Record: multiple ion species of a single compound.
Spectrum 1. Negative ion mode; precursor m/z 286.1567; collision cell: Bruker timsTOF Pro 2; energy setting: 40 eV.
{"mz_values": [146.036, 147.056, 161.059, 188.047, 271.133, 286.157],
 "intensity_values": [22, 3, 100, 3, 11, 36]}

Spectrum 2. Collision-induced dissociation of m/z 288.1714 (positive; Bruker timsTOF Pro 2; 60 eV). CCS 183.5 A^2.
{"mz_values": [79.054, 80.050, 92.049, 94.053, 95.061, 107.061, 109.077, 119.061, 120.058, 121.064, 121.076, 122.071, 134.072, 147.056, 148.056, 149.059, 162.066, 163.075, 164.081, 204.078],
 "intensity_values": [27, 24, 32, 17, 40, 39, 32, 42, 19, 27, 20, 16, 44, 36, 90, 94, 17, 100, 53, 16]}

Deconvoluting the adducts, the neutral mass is 287.1640 from 286.1567 as [M-H]-; 287.1641 from 288.1714 as [M+H]+.
- Which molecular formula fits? C16H21N3O2
- Label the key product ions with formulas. from the [M+H]+ precursor, 164.081 C8H10N3O+, 147.056 C8H7N2O+, 134.072 C7H8N3+, 119.061 C7H7N2+, 107.061 C6H7N2+
- Proposed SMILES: Cn1c(=O)[nH]c2ccc(NC(=O)CCC3CCCC3)cc21
